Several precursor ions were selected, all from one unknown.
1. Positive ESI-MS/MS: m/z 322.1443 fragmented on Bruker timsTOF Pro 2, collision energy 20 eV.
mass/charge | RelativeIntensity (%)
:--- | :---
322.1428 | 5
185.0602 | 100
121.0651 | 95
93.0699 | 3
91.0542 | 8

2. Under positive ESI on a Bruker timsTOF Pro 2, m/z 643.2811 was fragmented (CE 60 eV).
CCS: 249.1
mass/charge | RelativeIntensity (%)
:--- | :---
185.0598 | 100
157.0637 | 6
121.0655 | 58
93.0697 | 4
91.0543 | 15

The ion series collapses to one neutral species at 321.1370 from 322.1443 as [M+H]+; 321.1369 from 643.2811 as [2M+H]+.
Q: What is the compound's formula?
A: C20H19NO3
Q: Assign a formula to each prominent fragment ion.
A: from the [M+H]+ precursor, 185.0602 C12H9O2+; 121.0651 C8H9O+; 91.0542 C7H7+
Q: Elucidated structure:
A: COc1ccc2cc(C(=O)NCc3ccccc3OC)ccc2c1
